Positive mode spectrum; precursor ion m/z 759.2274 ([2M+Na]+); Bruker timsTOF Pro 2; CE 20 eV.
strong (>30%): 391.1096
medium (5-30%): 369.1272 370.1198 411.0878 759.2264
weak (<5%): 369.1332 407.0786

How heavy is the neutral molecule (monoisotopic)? 368.1206
Composition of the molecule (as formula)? C17H21FN2O4S
